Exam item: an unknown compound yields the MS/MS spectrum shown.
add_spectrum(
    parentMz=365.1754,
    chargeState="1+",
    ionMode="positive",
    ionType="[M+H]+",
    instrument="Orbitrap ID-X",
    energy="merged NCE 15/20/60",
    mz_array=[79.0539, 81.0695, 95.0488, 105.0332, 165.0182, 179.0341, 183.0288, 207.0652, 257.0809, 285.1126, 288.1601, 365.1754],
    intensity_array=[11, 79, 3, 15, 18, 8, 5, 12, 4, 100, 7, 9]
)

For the [M+H]+ case the neutral comes to 365.1754 - 1.0073 = 364.1681 Da.
Only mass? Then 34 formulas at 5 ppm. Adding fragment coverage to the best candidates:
C18H27F3O2S -0.7 ppm, 97%
C23H24O4 +1.8 ppm, 95%
C21H26F2OS +2.4 ppm, 95%
Equal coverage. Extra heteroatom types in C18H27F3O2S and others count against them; C23H24O4 stands (+1.8 ppm, RDBE 12).
Product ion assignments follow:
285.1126 C17H17O4+, loss of C6H8
257.0809 C15H13O4+, loss of C8H12
105.0332 C7H5O+, loss of C16H20O3; benzoyl
95.0488 C6H7O+, loss of C17H18O3
81.0695 C6H9+, loss of C17H16O4
79.0539 C6H7+, loss of C17H18O4
Fragment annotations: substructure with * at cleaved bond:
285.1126 *C(=O)c1c(O)cc2c(c1O)C1C3C(CCC3(C)O2)C1(C)C
105.0332 *C(=O)c1ccccc1
79.0539 *c1ccccc1
Which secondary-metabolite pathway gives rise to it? Polyketides; Phloroglucinols
Identified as Clusiacyclol A (C23H24O4); SMILES: CC12CCC3C1C(c1c(cc(O)c(C(=O)c4ccccc4)c1O)O2)C3(C)C
